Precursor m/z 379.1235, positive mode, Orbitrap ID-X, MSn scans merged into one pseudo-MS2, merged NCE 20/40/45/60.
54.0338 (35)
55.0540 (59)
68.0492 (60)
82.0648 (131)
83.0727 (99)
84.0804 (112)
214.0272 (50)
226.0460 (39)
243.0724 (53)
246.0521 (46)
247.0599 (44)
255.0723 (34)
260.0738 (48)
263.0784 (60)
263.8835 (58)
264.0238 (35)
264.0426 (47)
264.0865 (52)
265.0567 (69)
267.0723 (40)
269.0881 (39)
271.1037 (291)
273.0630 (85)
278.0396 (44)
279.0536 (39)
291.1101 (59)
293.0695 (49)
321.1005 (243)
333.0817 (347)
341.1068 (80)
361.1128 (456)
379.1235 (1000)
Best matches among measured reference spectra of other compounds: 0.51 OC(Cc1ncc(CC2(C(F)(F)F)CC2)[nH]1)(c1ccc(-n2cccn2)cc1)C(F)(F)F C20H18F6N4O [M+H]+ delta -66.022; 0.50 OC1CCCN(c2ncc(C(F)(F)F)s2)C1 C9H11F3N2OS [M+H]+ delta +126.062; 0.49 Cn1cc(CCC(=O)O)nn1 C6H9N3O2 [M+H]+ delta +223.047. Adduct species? [M+H]+. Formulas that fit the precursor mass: C17H16F6N2O (-1.2 ppm), C13H22ClF3N2O5 (-1.9 ppm), C12H23FO12 (-3.0 ppm); 69 CHNOPSFCl formulas within 5 ppm. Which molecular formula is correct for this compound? C17H16F6N2O. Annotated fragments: 361.1128 C17H15F6N2+, 341.1068 C17H14F5N2+, 333.0817 C15H11F6N2+, 321.1005 C17H13F4N2+, 271.1037 C16H13F2N2+, 84.0804 C5H10N+, 83.0727 C5H9N+, 82.0648 C5H8N+. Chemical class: Quinolines and derivatives / 4-quinolinemethanols. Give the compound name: mefloquine. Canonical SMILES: OC(c1cc(C(F)(F)F)nc2c(C(F)(F)F)cccc12)C1CCCCN1.
